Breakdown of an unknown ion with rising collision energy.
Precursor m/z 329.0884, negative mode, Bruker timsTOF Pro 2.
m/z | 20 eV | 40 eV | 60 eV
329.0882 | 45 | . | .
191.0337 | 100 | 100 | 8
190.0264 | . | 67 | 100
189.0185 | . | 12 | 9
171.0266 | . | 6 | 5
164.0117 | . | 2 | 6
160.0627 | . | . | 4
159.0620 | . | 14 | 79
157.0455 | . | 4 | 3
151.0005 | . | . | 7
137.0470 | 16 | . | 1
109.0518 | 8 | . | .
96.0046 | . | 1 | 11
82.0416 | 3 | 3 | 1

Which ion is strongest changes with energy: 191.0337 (C11H8FS-) at the low end, 190.0264 (C11H7FS-) at the high end.
{"adduct": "[M-H]-", "formula": "C16H15FN4OS", "smiles": "Cc1sc(C(=O)NCc2ncnn2C)cc1-c1ccc(F)cc1"}
